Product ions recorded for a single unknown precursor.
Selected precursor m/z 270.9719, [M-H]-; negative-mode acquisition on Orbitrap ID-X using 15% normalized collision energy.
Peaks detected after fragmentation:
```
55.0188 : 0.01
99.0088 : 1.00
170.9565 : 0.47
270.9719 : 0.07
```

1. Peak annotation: 170.9565 C5H4BrN2-, 99.0088 C4H3O3-
2. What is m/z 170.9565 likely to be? C5H4BrN2-
3. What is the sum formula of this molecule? C9H9BrN2O3
4. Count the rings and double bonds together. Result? 6
5. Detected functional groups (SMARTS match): carboxylic acid, amide, pyridine, aryl bromide
6. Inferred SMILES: O=C(O)CCC(=O)Nc1ccc(Br)cn1
7. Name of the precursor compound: Bikinin
